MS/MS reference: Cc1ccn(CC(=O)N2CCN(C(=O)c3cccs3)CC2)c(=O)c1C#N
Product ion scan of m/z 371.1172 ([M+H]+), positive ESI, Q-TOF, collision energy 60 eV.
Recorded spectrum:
(175.050 0.03) (C9H7N2O2+)|(147.056 0.80) (C8H7N2O+)|(121.040 0.04) (C6H5N2O+)|(119.061 1.00) (C7H7N2+)|(117.046 0.54) (C7H5N2+)|
(110.991 0.79) (C5H3OS+)|(105.046 0.12) (C6H5N2+)|(104.050 0.03) (C7H6N+)|(92.050 0.20) (C6H6N+)|(90.035 0.08) (C6H4N+)|
(82.996 0.06) (C4H3S+)|(80.051 0.06) (C5H6N+)
